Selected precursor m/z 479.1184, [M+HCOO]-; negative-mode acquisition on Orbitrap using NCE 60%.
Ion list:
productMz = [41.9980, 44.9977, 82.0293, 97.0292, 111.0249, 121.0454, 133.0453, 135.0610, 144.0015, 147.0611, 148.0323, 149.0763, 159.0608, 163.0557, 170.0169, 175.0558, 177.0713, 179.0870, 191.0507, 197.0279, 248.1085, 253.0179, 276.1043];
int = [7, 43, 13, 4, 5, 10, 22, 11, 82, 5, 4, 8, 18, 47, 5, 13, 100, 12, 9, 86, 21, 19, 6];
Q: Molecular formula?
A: C22H21ClF2N2O3
Q: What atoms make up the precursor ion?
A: C23H22ClF2N2O5-
Q: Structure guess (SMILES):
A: O=C1C(NC(=O)C2(c3ccc(F)cc3)CCOCC2)CCN1c1ccc(Cl)c(F)c1
Q: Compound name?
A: N-[1-(4-chloro-3-fluorophenyl)-2-oxopyrrolidin-3-yl]-4-(4-fluorophenyl)oxane-4-carboxamide
